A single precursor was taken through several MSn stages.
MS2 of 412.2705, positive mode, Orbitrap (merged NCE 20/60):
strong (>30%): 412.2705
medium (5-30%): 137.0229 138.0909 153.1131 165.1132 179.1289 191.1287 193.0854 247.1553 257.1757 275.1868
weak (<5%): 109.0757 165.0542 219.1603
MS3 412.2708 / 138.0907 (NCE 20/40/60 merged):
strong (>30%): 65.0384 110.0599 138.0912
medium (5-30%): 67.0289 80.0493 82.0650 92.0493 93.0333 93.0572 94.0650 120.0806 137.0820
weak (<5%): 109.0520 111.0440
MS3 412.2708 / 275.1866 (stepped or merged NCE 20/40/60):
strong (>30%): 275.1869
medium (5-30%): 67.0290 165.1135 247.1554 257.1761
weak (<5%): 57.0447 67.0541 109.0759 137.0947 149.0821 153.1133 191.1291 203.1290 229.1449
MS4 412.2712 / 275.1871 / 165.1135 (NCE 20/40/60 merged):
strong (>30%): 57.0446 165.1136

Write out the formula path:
C23H34N5O2+, minus C15H22N4O gives C8H12NO+
C23H34N5O2+, minus C8H11NO gives C15H23N4O+, minus C7H10O gives C8H13N4+
1. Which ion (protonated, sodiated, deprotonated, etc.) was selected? [M+H]+
2. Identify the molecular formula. C23H33N5O2
3. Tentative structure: CCCNc1cc(N2CCC(CCC(=O)Nc3ccc(OCC)cc3)CC2)ncn1
4. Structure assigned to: N-(4-ethoxyphenyl)-3-{1-[6-(propylamino)pyrimidin-4-yl]piperidin-4-yl}propanamide
